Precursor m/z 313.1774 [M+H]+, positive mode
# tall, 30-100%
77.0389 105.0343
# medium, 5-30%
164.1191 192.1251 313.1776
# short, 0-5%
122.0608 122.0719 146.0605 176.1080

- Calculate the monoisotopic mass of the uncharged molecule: 312.1699
- Suggest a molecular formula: C16H20N6O
- Major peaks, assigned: 192.1251 C9H14N5+; 105.0343 C7H5O+; 77.0389 C6H5+
- Annotated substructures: amide, nitrile, benzene ring
- Enter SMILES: n1c(C(NC(=O)c2ccccc2)C(C)C)nnn1CCCC#N
- MS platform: Bruker timsTOF Pro 2
- Energy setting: 20/40/60 eV combined
- Collision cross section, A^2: 171.8
